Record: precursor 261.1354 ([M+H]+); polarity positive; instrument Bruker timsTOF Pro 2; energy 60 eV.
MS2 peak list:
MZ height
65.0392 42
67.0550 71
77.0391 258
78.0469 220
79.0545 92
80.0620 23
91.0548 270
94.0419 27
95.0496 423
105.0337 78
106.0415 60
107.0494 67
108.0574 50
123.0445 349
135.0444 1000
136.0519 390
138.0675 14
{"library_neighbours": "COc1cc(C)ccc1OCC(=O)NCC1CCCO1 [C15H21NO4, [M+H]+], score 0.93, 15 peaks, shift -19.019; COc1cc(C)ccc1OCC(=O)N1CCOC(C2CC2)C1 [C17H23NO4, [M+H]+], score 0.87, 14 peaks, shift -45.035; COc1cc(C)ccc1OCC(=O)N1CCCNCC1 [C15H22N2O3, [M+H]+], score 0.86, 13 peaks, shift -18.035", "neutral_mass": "260.1273", "formula": "C13H16N4O2", "precursor_ion": "C13H17N4O2+", "groups": "methoxy; benzene ring", "smiles": "c1(COc2ccc(C)cc2OC)nnnn1C1CC1"}
